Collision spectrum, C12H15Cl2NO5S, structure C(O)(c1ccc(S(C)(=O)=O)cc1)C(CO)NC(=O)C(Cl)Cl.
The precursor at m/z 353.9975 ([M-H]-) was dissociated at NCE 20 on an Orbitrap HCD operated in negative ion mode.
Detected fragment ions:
Peak m/z  Abundance
-------------------
353.9959  87.8
290.0245  100.0
282.0428  22.8
270.0428  34.7
240.0323  48.7
227.0371  53.7
212.0374  6.9
209.0266  26.5
185.0267  95.1
183.0110  20.5
145.0649  16.7
126.9351  10.0
119.0495  33.6
86.0240   13.7
78.9853   8.9
41.9980   24.8
